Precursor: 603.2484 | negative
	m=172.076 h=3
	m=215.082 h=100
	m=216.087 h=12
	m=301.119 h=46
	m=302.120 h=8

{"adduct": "[2M-H]-", "formula": "C16H18N2O4", "precursor_ion": "C32H35N4O8-", "smiles": "COc1ccc2cc(C(=O)NC(C)CC(=O)O)c(C)nc2c1", "instrument": "Bruker timsTOF Pro 2", "collision_energy": "60 eV", "ccs": "244.5"}
